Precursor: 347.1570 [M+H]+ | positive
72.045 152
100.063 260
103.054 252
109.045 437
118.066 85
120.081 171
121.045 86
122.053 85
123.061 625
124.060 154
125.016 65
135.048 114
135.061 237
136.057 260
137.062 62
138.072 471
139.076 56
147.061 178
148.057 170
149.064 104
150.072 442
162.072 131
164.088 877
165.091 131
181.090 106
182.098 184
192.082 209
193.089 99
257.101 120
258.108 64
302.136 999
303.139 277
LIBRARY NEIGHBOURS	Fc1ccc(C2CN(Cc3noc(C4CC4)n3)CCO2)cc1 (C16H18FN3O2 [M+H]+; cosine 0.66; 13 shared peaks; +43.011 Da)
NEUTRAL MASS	346.1493
CANDIDATE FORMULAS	C11H22ClF3N6O (+0.4 ppm), C19H20F2N2O2 (+1.3 ppm), C16H24ClF5 (+3.0 ppm), C9H24ClFN8OS (+8.9 ppm), C17H22N4O2S (+9.8 ppm); 67 CHNOPSFCl formulas within 10 ppm
FORMULA	C19H20F2N2O2
FRAGMENTS	302.136 C18H18F2NO+, 150.072 C9H9FN+, 138.072 C8H9FN+, 123.061 C8H8F+, 109.045 C7H6F+
SMILES	NC(=O)C(Cc1ccc(F)cc1)N1CCOC(c2cccc(F)c2)C1
NAME	3-(4-fluorophenyl)-2-[2-(3-fluorophenyl)morpholin-4-yl]propanamide
INSTRUMENT	Bruker timsTOF Pro 2
COLLISION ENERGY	40 eV
CCS	183.5
